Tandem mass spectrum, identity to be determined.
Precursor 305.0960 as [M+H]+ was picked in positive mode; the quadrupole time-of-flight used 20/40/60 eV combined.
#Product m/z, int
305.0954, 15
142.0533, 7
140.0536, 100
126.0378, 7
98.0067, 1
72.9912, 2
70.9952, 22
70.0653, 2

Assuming [M+H]+, subtracting the adduct gives 305.0960 - 1.0073 = 304.0887 Da for the neutral.
Mass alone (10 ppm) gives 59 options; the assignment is C15H16N2O3S, error +1.8 ppm, RDBE 9.
Observed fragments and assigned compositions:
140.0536 C7H10NS+, loss of C8H7NO3
126.0378 C6H8NS+, loss of C9H9NO3
Fragmentation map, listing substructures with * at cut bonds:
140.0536 *Cc1csc(C(C)C)n1
126.0378 *c1csc(C(C)C)n1
The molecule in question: 5-{[2-(propan-2-yl)-1,3-thiazol-4-yl]methoxy}-3,4-dihydro-2H-1,4-benzoxazin-3-one (C15H16N2O3S), SMILES CC(C)c1nc(COc2cccc3c2NC(=O)CO3)cs1.
